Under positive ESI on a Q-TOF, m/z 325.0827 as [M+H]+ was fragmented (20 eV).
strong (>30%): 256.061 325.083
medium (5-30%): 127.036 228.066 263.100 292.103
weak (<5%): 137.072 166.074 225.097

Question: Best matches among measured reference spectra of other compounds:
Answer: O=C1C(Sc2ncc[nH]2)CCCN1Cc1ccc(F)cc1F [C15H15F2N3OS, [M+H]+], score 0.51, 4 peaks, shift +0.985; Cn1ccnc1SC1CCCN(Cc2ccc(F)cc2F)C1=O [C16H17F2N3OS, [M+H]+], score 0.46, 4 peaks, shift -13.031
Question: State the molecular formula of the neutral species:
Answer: C15H14F2N2O2S
Question: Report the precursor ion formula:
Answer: C15H15F2N2O2S+
Question: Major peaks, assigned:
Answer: 256.061 C12H12F2NOS+; 228.066 C11H12F2NS+; 127.036 C7H5F2+
Question: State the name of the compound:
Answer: 1-[(2,4-difluorophenyl)methyl]-3-(1,3-oxazol-2-ylsulfanyl)piperidin-2-one
Question: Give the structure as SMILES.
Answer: c1(F)cc(F)ccc1CN1CCCC(Sc2ncco2)C1=O
